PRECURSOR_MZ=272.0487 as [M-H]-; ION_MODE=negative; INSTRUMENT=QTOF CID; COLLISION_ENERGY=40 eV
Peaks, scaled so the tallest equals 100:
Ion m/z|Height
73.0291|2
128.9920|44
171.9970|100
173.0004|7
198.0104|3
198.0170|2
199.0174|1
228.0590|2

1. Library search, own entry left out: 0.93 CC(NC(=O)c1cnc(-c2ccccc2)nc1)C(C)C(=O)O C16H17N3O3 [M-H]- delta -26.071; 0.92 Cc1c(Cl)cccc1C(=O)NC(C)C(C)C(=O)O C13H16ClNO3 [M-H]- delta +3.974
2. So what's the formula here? C12H13ClFNO3
3. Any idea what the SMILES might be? CC(NC(=O)c1ccc(F)c(Cl)c1)C(C)C(=O)O
